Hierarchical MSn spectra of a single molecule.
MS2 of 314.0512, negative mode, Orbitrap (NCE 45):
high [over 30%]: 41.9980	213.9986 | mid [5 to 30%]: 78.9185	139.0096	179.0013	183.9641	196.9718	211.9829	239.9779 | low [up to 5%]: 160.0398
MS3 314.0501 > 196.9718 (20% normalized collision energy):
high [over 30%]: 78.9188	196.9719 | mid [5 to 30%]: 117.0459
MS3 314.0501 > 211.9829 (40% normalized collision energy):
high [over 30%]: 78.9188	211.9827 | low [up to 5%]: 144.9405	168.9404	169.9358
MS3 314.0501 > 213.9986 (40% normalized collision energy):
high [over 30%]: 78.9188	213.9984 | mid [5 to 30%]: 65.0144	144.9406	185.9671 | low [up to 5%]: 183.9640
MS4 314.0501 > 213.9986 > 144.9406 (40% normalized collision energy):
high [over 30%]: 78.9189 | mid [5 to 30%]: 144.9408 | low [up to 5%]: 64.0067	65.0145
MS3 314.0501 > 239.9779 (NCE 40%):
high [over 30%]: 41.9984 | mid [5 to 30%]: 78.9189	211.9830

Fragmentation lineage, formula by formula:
C12H17BrN3O2- -(C5H11NO2)-> C7H6BrN2-
C12H17BrN3O2- -(C5H10O2)-> C7H7BrN3-
C12H17BrN3O2- -(C5H8O2)-> C7H9BrN3- -(C4H7N)-> C3H2BrN2-
C12H17BrN3O2- -(C4H10O)-> C8H7BrN3O-
1. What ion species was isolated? [M-H]-
2. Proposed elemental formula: C12H18BrN3O2
3. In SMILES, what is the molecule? CC(C)(C)OC(=O)N1CCCC1c1ncc(Br)[nH]1
